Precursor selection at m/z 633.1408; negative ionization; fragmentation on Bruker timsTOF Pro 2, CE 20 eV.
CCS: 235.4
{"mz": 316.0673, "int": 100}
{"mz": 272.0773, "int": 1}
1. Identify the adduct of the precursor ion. [2M-H]-
2. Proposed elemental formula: C11H10F3N5O3
